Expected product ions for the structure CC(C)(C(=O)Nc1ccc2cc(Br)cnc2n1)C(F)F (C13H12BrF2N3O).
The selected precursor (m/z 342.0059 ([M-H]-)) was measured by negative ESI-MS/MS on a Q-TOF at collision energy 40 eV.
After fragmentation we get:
Product m/z & Intensity [%] \\
78.9191 & 100 \\
89.0399 & 3 \\
221.9661 & 10 \\
247.9453 & 4 \\
276.0131 & 8 \\
301.9922 & 3 \\
322.0018 & 6 \\
342.0055 & 12 \\
